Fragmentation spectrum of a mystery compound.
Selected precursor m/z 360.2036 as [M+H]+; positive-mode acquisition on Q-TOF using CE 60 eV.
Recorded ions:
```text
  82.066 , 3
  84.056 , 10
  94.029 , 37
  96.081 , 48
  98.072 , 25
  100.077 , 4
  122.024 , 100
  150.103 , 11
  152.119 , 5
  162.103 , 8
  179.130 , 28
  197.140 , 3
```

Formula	C18H25N5O3
Smiles	CC(C)Oc1ccc(C(=O)N2CCCC(O)(Cc3nncn3C)C2)cn1
